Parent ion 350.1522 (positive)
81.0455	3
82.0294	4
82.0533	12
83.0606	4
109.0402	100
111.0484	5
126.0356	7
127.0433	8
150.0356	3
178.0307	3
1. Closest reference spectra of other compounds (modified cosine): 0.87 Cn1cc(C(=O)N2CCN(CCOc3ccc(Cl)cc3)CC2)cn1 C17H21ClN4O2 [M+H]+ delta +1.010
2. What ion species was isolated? [M+H]+
3. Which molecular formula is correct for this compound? C17H20FN3O4
4. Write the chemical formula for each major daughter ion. 178.0307 C9H5FNO2+; 127.0433 C6H6FNO+; 126.0356 C6H5FNO+; 111.0484 C6H6FN+; 109.0402 C5H5N2O+; 83.0606 C4H7N2+; 82.0533 C4H6N2+
5. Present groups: carboxylic acid, amide, benzene ring, pyrazole, aryl fluoride
6. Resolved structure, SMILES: Cc1nn(C(C)C)cc1C(=O)Nc1ccc(OC(C)C(=O)O)c(F)c1
7. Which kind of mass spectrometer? Bruker timsTOF Pro 2
8. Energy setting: 60 eV
9. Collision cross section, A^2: 180.9
